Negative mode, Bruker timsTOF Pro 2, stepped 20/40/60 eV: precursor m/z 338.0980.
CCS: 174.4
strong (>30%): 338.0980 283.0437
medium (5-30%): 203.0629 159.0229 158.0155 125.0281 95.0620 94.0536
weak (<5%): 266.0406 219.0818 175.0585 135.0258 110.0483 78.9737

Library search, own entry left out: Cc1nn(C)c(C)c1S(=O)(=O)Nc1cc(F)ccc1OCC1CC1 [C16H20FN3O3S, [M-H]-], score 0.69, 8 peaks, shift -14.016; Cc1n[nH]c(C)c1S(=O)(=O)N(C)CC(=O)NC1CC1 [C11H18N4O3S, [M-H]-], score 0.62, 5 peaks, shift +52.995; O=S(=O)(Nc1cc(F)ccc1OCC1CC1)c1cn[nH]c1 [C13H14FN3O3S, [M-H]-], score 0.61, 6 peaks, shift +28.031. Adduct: [M-H]-. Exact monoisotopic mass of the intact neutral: 339.1053. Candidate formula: C15H18FN3O3S. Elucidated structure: Cc1n[nH]c(C)c1S(=O)(=O)Nc1cc(F)ccc1OCC1CC1.
